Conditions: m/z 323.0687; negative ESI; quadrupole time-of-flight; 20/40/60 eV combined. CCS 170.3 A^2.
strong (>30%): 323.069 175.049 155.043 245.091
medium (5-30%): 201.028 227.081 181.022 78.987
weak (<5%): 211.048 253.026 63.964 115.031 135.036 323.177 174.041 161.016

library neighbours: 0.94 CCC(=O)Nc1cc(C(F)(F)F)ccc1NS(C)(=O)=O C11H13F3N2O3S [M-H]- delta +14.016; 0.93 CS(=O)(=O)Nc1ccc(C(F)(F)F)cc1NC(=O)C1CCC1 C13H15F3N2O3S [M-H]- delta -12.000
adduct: [M-H]-
neutral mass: 324.0755
formula: C12H15F3N2O3S
smiles: CC(C)C(=O)Nc1cc(C(F)(F)F)ccc1NS(C)(=O)=O
name: N-[2-methanesulfonamido-5-(trifluoromethyl)phenyl]-2-methylpropanamide
